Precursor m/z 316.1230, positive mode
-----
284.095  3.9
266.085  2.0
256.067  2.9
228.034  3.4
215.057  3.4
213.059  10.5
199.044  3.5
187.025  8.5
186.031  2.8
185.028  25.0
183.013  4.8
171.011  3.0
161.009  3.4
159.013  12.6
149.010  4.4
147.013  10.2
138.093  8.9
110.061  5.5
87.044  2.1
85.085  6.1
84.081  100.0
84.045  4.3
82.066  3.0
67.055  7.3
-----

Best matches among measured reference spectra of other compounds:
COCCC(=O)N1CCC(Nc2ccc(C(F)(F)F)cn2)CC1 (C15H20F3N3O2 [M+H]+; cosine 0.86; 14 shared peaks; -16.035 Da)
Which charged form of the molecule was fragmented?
[M+H]+
Which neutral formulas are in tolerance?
C14H19ClFN3O2 (+2.4 ppm), C12H24ClFNO3P (-2.9 ppm), C16H18N3O2P (+6.5 ppm), C10H23FN3O3PS (-7.8 ppm), C9H17ClF3N7 (-9.1 ppm); 42 CHNOPSFCl formulas within 10 ppm
Anyone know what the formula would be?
C14H19ClFN3O2
Parent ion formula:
C14H20ClFN3O2+
For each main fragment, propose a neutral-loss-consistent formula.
213.059 C10H11ClFN2+; 185.028 C8H7ClFN2+; 159.013 C6H5ClFN2+; 147.013 C5H5ClFN2+; 84.081 C5H10N+
Neutral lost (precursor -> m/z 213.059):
C4H9NO2
Inferred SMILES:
COCCC(=O)N1CCC(Nc2ncc(Cl)cc2F)CC1
Instrument:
Bruker timsTOF Pro 2
CE:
40 eV
CCS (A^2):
175.3
